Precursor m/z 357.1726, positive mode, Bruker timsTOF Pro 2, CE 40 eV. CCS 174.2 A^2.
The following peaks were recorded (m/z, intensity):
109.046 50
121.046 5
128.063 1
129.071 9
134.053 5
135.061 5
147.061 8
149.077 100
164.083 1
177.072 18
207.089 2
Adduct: [M+H]+
Precursor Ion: C19H22FN4O2+
Fragments: 177.072 C11H10FO+, 149.077 C10H10F+, 147.061 C10H8F+, 135.061 C9H8F+, 134.053 C9H7F+, 121.046 C8H6F+, 109.046 C7H6F+
Formula: C19H21FN4O2
Smiles: Nc1nc(O)cc(C2CCN(C(=O)C3(Cc4ccccc4F)CC3)C2)n1
